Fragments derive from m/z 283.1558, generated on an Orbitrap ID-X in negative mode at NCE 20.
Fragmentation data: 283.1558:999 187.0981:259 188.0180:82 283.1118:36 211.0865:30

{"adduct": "[M-H]-", "candidate_formulas": "C16H20N4O (-2.2 ppm), C13H26F2O2S (+3.2 ppm), C8H22ClFN8 (-3.2 ppm); 9 CHNOPSFCl formulas within 5 ppm", "formula": "C16H20N4O", "smiles": "CCc1nc(-c2ccccc2NC(=O)C2CCCC2)n[nH]1"}
